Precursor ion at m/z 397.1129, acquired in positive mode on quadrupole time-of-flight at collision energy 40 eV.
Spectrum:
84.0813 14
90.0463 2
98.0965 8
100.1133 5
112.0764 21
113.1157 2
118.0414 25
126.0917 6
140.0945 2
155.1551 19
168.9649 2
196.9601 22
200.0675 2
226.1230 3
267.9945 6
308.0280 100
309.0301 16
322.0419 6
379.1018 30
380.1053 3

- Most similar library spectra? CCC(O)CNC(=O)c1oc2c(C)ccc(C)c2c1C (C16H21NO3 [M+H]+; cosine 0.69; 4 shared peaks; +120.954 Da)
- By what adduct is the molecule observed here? [M+H]+
- Which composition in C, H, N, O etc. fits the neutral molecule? C18H25BrN2O3
- Translate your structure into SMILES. CC1CN(C(=O)C2COc3ccc(Br)cc32)CCN1CC(C)(C)O
- State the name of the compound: 1-[4-(5-bromo-2,3-dihydro-1-benzofuran-3-carbonyl)-2-methylpiperazin-1-yl]-2-methylpropan-2-ol
